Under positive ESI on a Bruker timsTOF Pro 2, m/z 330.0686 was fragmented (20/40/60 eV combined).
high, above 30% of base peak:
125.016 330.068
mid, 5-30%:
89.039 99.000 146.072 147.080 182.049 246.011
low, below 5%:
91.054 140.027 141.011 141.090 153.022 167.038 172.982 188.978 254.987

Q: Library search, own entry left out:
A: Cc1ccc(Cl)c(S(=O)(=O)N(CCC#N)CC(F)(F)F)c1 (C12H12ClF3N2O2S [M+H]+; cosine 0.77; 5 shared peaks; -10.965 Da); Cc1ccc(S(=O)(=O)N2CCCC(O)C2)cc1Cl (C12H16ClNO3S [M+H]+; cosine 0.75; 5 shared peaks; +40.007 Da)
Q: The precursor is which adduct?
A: [M+H]+
Q: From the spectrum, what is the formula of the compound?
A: C13H16ClN3O3S
Q: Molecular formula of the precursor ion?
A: C13H17ClN3O3S+
Q: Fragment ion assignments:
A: 246.011 C8H9ClN3O2S+; 125.016 C7H6Cl+; 89.039 C7H5+
Q: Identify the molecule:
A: N-(5-tert-butyl-1,2,4-oxadiazol-3-yl)-4-chloro-2-methylbenzene-1-sulfonamide
Q: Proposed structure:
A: Cc1cc(Cl)ccc1S(=O)(=O)Nc1noc(C(C)(C)C)n1
